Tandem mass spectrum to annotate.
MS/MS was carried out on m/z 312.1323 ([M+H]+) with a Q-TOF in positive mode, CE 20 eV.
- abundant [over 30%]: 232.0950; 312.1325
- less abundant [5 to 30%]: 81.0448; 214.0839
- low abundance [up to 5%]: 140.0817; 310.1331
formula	C15H16F3N3O
smiles	c1(CN2CC(O)CC2c2cccc(C(F)(F)F)c2)c[nH]cn1
